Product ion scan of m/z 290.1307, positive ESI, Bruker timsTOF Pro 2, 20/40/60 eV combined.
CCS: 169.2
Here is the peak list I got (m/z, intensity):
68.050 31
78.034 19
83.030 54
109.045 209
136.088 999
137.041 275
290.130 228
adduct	[M+H]+
neutral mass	289.1227
candidate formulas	C7H18ClF2N7O (+1.7 ppm), C15H16FN3O2 (+2.7 ppm), C8H13F2N9O (+8.0 ppm); 25 CHNOPSFCl formulas within 10 ppm
formula	C15H16FN3O2
fragments	137.041 C8H6FO+, 109.045 C7H6F+
smiles	c1c(C(=O)OCc2nnc(C)n2C2CC2)ccc(F)c1C
